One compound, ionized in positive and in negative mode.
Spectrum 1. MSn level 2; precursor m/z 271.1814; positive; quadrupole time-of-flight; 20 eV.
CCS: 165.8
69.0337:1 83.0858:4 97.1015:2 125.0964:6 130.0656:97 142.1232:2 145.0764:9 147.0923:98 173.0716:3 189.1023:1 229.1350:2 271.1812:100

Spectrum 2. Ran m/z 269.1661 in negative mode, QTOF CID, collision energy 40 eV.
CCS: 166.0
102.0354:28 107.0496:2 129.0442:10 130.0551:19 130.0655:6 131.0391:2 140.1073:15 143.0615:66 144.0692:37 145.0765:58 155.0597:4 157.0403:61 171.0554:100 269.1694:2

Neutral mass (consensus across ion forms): 270.1741 from 271.1814 as [M+H]+, 270.1734 from 269.1661 as [M-H]-
{"formula": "C17H22N2O", "fragments": "from the [M-H]- precursor, 171.0554 C10H7N2O-; 157.0403 C9H5N2O-; 145.0765 C9H9N2-; 144.0692 C9H8N2-; 143.0615 C9H7N2-", "smiles": "C=CCC(C)(C)CC(=O)Nc1c(C)[nH]c2ccccc12", "name": "3,3-dimethyl-N-(2-methyl-1H-indol-3-yl)hex-5-enamide"}
